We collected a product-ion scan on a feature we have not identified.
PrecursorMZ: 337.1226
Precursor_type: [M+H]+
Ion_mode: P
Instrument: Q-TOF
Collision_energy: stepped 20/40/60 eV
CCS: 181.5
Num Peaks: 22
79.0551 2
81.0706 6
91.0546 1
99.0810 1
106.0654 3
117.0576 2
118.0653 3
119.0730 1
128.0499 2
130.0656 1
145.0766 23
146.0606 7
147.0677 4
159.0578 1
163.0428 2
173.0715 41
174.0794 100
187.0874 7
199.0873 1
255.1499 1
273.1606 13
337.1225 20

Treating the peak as [M+H]+ leaves a neutral of 337.1226 - 1.0073 = 336.1153 Da.
Even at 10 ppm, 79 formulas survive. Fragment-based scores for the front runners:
C17H16N6S -1.2 ppm, 94%
C16H20N2O4S +2.8 ppm, 100%
C19H17ClN4 +3.4 ppm, 94%
Since C16H20N2O4S explains more fragment intensity than any rival, it was chosen (+2.8 ppm, RDBE 8).
How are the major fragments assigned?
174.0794 C10H10N2O+, loss of C6H11O3S
173.0715 C10H9N2O+, loss of C6H12O3S
146.0606 C9H8NO+, loss of C7H13NO3S
145.0766 C9H9N2+, loss of C7H12O4S
118.0653 C8H8N+, loss of C8H13NO4S
106.0654 C7H8N+, loss of C9H13NO4S
81.0706 C6H9+, loss of C10H12N2O4S
Bond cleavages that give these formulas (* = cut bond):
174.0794 *Nc1ccc(C)c(-c2ncco2)c1
173.0715 *Nc1ccc(C)c(-c2ncco2)c1
146.0606 *c1ccc(*)c(-c2ncco2)c1
106.0654 *Nc1ccc(C)c(*)c1
Final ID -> Cc1ccc(NS(=O)(=O)CC2CCCCO2)cc1-c1ncco1 | C16H20N2O4S
